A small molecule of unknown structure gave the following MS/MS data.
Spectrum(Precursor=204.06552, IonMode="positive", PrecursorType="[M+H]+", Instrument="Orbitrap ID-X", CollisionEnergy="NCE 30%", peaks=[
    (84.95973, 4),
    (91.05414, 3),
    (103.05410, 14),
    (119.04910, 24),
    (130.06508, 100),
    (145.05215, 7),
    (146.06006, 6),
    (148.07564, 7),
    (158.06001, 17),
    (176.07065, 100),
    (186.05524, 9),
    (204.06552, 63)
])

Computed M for [M+H]+: 204.06552 - 1.0073 = 203.0582
Accurate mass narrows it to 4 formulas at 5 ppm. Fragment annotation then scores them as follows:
C11H9NO3 0.0 ppm, 98%
C9H11F2NS +1.1 ppm, 6%
C6H10ClN5O +4.2 ppm, 0%
m/z 176.07065 -> C10H10NO2+ (from C11H9NO3); no match within C9H11F2NS.
On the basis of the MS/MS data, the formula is C11H9NO3 (0.0 ppm; 8 rings and double bonds).
Product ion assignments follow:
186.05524 C11H8NO2+, loss of water (H2O)
176.07065 C10H10NO2+, loss of carbon monoxide (CO)
158.06001 C10H8NO+, loss of formic acid (or H2O + CO) (CH2O2)
146.06006 C9H8NO+, loss of C2H2O2
145.05215 C9H7NO+, loss of C2H3O2
130.06508 C9H8N+, loss of C2H2O3
91.05414 C7H7+, loss of C4H3NO3
Confirmed: Cc1ccc(-c2ocnc2C(=O)O)cc1 (C11H9NO3).
